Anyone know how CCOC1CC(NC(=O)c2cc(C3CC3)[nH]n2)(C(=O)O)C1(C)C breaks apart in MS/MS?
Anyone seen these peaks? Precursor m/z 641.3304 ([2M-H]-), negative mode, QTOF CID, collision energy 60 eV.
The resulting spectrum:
strong (>30%): 107.061 176.082 230.130 276.171 320.161
medium (5-30%): 161.063 162.069 220.074
weak (<5%): 150.069
